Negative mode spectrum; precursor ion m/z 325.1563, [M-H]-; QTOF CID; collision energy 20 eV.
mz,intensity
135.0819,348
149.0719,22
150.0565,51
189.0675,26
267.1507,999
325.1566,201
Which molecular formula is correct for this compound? C19H22N2O3
What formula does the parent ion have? C19H21N2O3-
Annotate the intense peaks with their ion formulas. 267.1507 C17H19N2O-, 150.0565 C8H8NO2-, 135.0819 C9H11O-
Structure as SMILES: CNC(=O)c1cccc(NC(=O)COc2c(C)ccc(C)c2C)c1
